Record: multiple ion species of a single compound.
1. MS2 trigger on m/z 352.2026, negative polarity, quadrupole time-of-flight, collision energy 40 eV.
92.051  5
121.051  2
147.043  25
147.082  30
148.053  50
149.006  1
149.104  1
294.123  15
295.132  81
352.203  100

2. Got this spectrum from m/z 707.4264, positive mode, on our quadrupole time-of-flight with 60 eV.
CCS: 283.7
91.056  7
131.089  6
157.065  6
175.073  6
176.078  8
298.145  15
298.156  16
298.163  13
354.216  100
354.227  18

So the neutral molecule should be 353.2099 from 352.2026 as [M-H]-, 353.2096 from 707.4264 as [2M+H]+.
Provide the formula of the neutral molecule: C21H27N3O2
Major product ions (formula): from the [2M+H]+ precursor, 354.216 C21H28N3O2+, 298.156 C17H20N3O2+, 157.065 C11H9O+, 91.056 C7H7+
Write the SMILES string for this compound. CC(C)Cn1ncc(NC(=O)c2cccc(C3CCOC3)c2)c1C1CC1
